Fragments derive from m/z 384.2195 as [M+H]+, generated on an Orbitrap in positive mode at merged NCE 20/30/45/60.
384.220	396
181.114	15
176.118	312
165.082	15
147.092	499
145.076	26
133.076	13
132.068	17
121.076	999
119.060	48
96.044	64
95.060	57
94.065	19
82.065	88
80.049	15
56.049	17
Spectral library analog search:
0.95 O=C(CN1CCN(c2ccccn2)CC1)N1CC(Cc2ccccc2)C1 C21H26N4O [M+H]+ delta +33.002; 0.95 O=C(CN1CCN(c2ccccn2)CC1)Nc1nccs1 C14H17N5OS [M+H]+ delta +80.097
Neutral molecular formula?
C21H26FN5O
Precursor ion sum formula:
C21H27FN5O+
Annotated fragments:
176.118 C10H14N3+, 147.092 C9H11N2+, 121.076 C7H9N2+, 119.060 C7H7N2+, 96.044 C5H6NO+, 95.060 C5H7N2+, 82.065 C5H8N+
Structure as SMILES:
c1(F)ccc2c(c1)N(C)CCCN2C(=O)CN1CCN(c2ccccn2)CC1
